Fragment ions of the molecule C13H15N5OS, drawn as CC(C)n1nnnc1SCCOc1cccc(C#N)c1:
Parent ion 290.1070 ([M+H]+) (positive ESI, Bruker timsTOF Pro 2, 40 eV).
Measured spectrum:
Peak m/z,RA,ion
70.996,4,
72.003,2,
72.986,12,
75.023,2,C6H3+
86.007,21,
91.055,31,C7H7+
101.039,3,C8H5+
102.034,26,C7H4N+
103.055,8,C8H7+
116.050,23,C8H6N+
117.058,12,C8H7N+
118.066,69,C8H8N+
119.050,15,C8H7O+
120.045,5,C7H6NO+
122.007,24,
128.050,15,C9H6N+
129.024,100,C3H5N4S+
130.040,5,
146.061,66,C9H8NO+
150.001,10,
Ion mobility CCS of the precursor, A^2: 170.8
